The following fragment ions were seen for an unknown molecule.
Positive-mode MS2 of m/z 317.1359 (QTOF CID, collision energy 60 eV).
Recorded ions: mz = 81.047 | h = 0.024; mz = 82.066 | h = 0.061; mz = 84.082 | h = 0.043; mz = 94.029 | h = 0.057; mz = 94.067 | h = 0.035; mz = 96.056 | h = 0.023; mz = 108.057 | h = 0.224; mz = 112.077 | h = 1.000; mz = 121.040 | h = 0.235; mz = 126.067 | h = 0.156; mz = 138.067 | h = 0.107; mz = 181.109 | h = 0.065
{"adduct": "[M+H]+", "formula": "C14H16N6O3", "smiles": "c1ncn(CC2CN(Cc3nc(-c4ccoc4)no3)CCO2)n1", "name": "4-{[3-(furan-3-yl)-1,2,4-oxadiazol-5-yl]methyl}-2-[(1H-1,2,4-triazol-1-yl)methyl]morpholine"}
